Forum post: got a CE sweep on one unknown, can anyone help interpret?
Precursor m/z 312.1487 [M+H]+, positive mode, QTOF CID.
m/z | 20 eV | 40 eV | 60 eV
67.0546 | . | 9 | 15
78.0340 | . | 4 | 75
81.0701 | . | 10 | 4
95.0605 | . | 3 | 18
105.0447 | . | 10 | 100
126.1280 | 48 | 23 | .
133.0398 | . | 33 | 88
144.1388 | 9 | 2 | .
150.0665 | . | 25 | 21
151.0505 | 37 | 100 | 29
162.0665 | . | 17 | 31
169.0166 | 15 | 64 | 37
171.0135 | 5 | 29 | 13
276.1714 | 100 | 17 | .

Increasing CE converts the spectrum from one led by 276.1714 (C15H22N3O2+) to one led by 105.0447 (C6H5N2+).
Peak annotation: 276.1714 C15H22N3O2+; 169.0166 C7H6ClN2O+; 162.0665 C8H8N3O+; 150.0665 C7H8N3O+; 133.0398 C7H5N2O+; 126.1280 C8H16N+; 105.0447 C6H5N2+; 95.0605 C5H7N2+
What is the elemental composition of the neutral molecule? C15H22ClN3O2
Write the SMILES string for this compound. Cc1c(Cl)cncc1NC(=O)N1CCCC(CCO)CC1
